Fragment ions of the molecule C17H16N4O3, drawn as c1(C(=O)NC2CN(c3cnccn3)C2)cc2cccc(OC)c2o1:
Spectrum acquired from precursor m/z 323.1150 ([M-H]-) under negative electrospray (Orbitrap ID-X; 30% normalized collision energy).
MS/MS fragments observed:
41.998	30	CNO-
117.034	2	C8H5O-
132.021	16
147.044	100
175.061	4
193.072	4
